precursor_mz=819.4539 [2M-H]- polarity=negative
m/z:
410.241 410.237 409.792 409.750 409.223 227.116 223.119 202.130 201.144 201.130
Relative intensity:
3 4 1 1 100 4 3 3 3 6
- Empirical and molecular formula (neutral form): C23H30N4O3
- Which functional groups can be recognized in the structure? amide; methoxy; benzene ring
- What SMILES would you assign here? C1CC(NC(=O)C2CC23CCOc2ccc(C(C)C)cc23)Cn2nc(COC)nc21
- Instrument: Bruker timsTOF Pro 2
- CE: stepped 20/40/60 eV
- CCS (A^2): 284.3
